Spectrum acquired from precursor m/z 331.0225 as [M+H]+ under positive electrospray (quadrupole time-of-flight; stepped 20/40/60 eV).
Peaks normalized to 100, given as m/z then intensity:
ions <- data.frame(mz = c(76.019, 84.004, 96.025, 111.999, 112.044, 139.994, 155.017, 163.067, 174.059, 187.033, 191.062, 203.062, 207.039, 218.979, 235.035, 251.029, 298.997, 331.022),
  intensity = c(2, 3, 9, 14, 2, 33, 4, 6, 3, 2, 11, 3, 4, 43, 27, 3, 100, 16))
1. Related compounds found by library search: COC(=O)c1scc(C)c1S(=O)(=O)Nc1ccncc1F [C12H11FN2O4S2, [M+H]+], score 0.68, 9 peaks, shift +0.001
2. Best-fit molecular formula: C12H11FN2O4S2
3. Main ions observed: 298.997 C11H8FN2O3S2+, 218.979 C7H7O4S2+, 96.025 C5H3FN+
4. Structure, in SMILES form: c1ccnc(NS(=O)(=O)c2c(C)csc2C(=O)OC)c1F
